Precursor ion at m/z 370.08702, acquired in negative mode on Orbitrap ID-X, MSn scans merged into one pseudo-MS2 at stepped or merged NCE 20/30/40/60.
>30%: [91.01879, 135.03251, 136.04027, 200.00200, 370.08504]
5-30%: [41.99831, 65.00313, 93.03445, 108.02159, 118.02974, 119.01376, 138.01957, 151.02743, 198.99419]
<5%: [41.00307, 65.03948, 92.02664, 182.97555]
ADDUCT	[M-H]-
FORMULA	C18H17N3O4S
SMILES	NC(=O)c1cc(S(=O)(=O)Nc2ccc3cc(C4CC4)[nH]c3c2)ccc1O
NAME	CD73-IN-1
